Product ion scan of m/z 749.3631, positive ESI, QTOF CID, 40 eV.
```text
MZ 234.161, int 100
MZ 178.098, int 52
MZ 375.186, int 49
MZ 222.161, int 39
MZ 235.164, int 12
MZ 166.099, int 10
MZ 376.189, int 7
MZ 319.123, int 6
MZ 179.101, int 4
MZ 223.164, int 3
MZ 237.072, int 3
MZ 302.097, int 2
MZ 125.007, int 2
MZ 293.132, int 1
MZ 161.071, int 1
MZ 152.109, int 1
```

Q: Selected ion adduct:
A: [2M+H]+
Q: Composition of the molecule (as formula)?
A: C19H26N4O2S
Q: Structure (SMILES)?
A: Cc1cc(C(=O)NCC2CC(=O)N(C(C)(C)C)C2c2cnn(C)c2)cs1
